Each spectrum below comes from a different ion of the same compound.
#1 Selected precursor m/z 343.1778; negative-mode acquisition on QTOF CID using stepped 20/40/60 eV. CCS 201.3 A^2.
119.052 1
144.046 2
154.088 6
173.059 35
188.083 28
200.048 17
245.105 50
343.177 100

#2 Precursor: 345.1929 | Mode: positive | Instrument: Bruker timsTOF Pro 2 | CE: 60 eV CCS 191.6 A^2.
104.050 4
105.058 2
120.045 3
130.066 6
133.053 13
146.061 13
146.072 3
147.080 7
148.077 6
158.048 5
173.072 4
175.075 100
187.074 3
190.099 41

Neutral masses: 344.1851 from 343.1778 as [M-H]-, 344.1856 from 345.1929 as [M+H]+.
- Which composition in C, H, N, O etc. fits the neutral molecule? C18H24N4O3
- Annotated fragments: from the [M+H]+ precursor, 190.099 C10H12N3O+; 173.072 C10H9N2O+; 158.048 C9H6N2O+; 133.053 C6H5N4+
- Tentative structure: COc1ccccc1-c1cc(NC(=O)CNC(=O)CC(C)(C)C)[nH]n1
- Exam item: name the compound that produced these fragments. N-({[3-(2-methoxyphenyl)-1H-pyrazol-5-yl]carbamoyl}methyl)-3,3-dimethylbutanamide
